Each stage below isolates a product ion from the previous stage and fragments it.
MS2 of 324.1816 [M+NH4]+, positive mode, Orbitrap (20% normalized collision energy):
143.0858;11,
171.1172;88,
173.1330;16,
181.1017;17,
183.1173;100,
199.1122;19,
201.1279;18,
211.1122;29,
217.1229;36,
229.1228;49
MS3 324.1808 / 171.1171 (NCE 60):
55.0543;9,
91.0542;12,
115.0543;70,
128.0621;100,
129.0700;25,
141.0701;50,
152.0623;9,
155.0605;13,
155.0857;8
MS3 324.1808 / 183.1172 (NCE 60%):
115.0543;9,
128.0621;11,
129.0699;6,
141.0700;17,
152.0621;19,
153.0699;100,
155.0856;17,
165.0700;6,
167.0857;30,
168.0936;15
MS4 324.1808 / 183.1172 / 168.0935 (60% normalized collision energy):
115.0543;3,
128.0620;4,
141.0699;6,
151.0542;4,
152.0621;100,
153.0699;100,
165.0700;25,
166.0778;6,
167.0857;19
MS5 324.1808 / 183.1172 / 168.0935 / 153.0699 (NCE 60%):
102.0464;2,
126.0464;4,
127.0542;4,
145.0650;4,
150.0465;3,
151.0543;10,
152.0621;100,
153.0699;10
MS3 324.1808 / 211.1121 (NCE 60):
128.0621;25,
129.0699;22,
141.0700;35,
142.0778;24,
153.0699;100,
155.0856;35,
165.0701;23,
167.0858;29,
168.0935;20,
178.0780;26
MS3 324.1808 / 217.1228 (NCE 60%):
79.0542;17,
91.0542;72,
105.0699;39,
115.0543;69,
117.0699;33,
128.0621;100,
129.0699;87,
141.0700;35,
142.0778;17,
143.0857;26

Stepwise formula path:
C17H26NO5+, minus C4H11NO5 gives C13H15+
C17H26NO5+, minus C3H11NO5 gives C14H15+, minus CH3 gives C13H12+, minus CH3 gives C12H9+
C17H26NO5+, minus C2H11NO4 gives C15H15O+
C17H26NO5+, minus C3H9NO3 gives C14H17O2+
formula	C17H22O5
smiles	C=C1C(=O)OC2C=C(COC(C)=O)CCC=C(CO)CCC12
name	Perymeniolide
